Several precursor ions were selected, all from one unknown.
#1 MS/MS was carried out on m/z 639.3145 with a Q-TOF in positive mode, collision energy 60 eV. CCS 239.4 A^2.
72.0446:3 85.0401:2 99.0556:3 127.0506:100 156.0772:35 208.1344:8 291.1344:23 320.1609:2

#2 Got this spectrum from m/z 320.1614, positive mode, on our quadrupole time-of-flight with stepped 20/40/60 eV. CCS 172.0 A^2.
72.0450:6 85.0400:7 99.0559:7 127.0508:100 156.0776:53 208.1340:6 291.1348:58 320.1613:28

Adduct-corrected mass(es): 319.1536 from 639.3145 as [2M+H]+, 319.1541 from 320.1614 as [M+H]+.
FORMULA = C16H21N3O4
FRAGMENTS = from the [2M+H]+ precursor, 291.1344 C15H19N2O4+, 208.1344 C12H18NO2+, 156.0772 C6H10N3O2+, 127.0506 C5H7N2O2+, 72.0446 C3H6NO+
SMILES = CC1(C)Cc2cccc(OCCNC(=O)C3CNC(=O)N3)c2O1
NAME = N-{2-[(2,2-dimethyl-2,3-dihydro-1-benzofuran-7-yl)oxy]ethyl}-2-oxoimidazolidine-4-carboxamide
